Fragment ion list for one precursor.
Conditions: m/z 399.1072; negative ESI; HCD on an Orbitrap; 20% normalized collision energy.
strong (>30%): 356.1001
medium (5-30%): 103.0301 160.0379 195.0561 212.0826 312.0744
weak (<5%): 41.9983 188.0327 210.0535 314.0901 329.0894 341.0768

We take [M-H]-, so the intact neutral weighs 399.1072 + 1.0073 = 400.1145 Da.
Taking C20H15F3N4O2 from the 91 candidates at 5 ppm (-0.6 ppm error, RDBE 14).
Main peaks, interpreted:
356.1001 C19H13F3N3O-, loss of isocyanic acid (CHNO)
312.0744 C17H9F3N3-, loss of C3H5NO2
212.0826 C12H10N3O-, loss of C8H4F3NO
195.0561 C12H7N2O-, loss of C8H7F3N2O
160.0379 C7H5F3N-, loss of C13H9N3O2
103.0301 C6H3N2-, loss of C14H11F3N2O2
41.9983 CNO-, loss of C19H14F3N3O; cyanate
Suggested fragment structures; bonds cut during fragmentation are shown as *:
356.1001 *C(C(C(C)=O)=C(C)N(*)c1cccc(C(F)(F)F)c1)c1ccc(C#N)nc1
212.0826 *NC(C(C(C)=O)=C(*)C)c1ccc(C#N)nc1
195.0561 *C(C)=C(C(C)=O)C(*)c1ccc(C#N)nc1
160.0379 *N(*)c1cccc(C(F)(F)F)c1
Final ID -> CC(=O)C1=C(C)N(c2cccc(C(F)(F)F)c2)C(=O)NC1c1ccc(C#N)nc1 | C20H15F3N4O2
What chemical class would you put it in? Benzenoids > Benzene and substituted derivatives > Trifluoromethylbenzenes
